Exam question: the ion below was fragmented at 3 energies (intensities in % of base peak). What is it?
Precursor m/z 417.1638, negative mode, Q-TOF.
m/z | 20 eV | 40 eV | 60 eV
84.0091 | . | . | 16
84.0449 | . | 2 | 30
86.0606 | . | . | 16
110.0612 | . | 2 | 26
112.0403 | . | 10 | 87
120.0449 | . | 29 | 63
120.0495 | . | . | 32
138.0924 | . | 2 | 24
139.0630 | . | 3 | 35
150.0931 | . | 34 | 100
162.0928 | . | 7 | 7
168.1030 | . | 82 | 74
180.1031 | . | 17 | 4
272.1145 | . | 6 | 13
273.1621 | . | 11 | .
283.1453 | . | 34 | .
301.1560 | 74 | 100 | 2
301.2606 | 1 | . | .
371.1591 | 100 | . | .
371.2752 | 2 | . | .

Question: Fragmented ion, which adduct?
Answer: [M+HCOO]-
Question: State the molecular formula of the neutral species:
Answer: C18H23F3N2O3
Question: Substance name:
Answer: 1-benzoyl-N-(1,1,1-trifluoro-2-hydroxypentan-3-yl)piperidine-3-carboxamide
Question: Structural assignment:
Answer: CCC(NC(=O)C1CCCN(C(=O)c2ccccc2)C1)C(O)C(F)(F)F
